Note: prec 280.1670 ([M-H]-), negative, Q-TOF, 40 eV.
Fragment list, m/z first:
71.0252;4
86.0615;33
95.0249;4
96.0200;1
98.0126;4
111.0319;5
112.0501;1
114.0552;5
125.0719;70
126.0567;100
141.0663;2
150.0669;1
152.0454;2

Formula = C14H23N3O3
Smiles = CCC(C(=O)NCc1nc(C)no1)C1(O)CCCCC1
